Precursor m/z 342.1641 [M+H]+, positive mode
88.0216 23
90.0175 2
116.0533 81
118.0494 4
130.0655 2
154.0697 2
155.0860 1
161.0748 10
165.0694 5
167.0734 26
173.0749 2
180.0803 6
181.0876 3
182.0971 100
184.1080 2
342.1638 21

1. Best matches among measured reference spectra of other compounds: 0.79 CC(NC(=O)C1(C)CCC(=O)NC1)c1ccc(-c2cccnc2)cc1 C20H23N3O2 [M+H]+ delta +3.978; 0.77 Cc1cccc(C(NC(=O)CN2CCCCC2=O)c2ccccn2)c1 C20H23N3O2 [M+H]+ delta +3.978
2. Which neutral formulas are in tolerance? C19H23N3OS (+1.9 ppm), C13H23ClF3N5 (-7.6 ppm), C12H28N3O4PS (+8.8 ppm); 43 CHNOPSFCl formulas within 10 ppm
3. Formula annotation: C19H23N3OS
4. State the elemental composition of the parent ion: C19H24N3OS+
5. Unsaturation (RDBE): 10
6. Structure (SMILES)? O=C(CN1CCSCC1)N1CC=C(c2c[nH]c3ccccc23)CC1
7. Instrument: Bruker timsTOF Pro 2
8. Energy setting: stepped 20/40/60 eV
9. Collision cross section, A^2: 192.4
